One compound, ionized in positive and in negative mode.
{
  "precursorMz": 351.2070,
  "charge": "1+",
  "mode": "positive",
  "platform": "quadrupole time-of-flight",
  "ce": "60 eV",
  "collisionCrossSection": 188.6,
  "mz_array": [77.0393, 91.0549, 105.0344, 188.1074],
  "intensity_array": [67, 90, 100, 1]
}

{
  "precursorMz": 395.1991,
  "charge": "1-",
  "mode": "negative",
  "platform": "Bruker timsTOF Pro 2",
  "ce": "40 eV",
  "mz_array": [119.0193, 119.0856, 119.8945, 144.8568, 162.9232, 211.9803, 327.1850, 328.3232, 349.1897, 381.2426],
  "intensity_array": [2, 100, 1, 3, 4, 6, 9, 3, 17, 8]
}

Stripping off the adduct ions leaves 350.1997 from 351.2070 as [M+H]+, 350.2009 from 395.1991 as [M+HCOO]-.
What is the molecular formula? C22H26N2O2
Give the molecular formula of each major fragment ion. from the [M+HCOO]- precursor, 349.1897 C22H25N2O2-, 119.0856 C9H11-
Propose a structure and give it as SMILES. CCC(C(=O)NC1CCN(C(=O)c2ccccc2)CC1)c1ccccc1
Proposed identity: N-(1-benzoylpiperidin-4-yl)-2-phenylbutanamide
